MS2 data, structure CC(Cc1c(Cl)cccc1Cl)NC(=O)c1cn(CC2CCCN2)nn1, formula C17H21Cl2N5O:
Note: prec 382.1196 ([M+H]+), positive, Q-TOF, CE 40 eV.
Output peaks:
low [below 5%]: 111.092 | mid [5-30%]: 158.977	123.092	82.066 | high [above 30% of base peak]: 151.087	84.082
